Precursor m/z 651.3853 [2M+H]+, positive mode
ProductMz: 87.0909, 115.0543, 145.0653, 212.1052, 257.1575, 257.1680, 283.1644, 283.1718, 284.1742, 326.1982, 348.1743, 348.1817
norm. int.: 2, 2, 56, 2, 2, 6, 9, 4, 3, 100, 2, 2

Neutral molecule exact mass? 325.1903. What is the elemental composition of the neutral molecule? C18H23N5O. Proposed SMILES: c1(C2CC2)cccc(C(=O)N2CC(N(C)C)C(n3ccnn3)C2)c1. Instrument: Bruker timsTOF Pro 2. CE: stepped 20/40/60 eV.
